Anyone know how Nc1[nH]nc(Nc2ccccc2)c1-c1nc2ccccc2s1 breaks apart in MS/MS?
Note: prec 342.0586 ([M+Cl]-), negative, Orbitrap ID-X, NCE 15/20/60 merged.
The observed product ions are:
92.0500 11
117.0452 8
134.0063 4
158.0064 4
251.0637 6
306.0817 100
